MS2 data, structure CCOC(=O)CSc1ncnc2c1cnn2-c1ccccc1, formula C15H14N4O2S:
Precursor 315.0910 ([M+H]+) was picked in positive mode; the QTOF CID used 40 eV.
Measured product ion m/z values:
TALL (over 30%): m/z 195.0672, 241.0551
MEDIUM (5 to 30%): m/z 168.0567, 212.0289, 214.0445, 269.0505
SHORT (up to 5%): m/z 174.0256, 201.0360
